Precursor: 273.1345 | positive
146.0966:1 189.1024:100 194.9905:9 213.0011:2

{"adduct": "[M+H]+", "formula": "C14H16N4O2", "fragments": "189.1024 C11H13N2O+", "instrument": "Orbitrap ID-X", "collision_energy": "NCE 20%"}
